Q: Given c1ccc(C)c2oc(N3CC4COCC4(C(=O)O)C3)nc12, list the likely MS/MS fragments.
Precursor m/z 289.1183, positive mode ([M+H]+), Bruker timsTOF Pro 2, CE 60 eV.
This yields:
77.039 (56), 79.055 (28), 80.050 (14), 91.055 (43), 104.050 (22), 106.042 (11), 107.050 (50), 117.058 (23), 118.065 (11), 132.045 (15), 133.052 (23), 134.060 (34), 148.065 (33), 161.071 (100), 169.076 (10), 175.087 (25), 185.072 (12), 198.079 (11), 213.103 (11)
